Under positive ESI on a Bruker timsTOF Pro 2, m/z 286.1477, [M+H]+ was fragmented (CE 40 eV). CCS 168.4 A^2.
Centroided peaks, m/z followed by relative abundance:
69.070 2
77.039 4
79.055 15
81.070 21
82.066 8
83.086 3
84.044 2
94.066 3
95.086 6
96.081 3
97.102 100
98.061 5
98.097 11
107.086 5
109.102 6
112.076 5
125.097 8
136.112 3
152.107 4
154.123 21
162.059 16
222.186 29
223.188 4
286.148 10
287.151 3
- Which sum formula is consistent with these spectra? C14H23NO3S
- Proposed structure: CC1(C)CCCC1C(=O)N1CC(C2CS(=O)(=O)C2)C1
